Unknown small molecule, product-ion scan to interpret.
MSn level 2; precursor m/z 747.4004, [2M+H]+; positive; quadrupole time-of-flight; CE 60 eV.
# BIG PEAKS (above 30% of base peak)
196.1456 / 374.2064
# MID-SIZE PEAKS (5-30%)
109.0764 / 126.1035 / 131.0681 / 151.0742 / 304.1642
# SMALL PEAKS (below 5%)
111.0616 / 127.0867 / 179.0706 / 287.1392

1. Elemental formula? C18H26F3N3O2
2. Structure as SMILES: CC(C)c1nc(C2CCN(C(=O)C3CCCCC3C(F)(F)F)CC2)no1
3. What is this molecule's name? rac-4-[5-(propan-2-yl)-1,2,4-oxadiazol-3-yl]-1-[(1R,2R)-2-(trifluoromethyl)cyclohexanecarbonyl]piperidine
